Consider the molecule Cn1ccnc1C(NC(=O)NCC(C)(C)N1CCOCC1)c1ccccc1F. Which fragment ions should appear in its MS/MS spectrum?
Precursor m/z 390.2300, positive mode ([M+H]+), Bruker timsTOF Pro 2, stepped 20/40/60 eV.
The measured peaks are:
88.076  14;
148.056  10;
159.150  10;
185.129  20;
189.083  100;
206.109  22;
232.089  37;
390.230  10
Ion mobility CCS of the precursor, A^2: 190.0
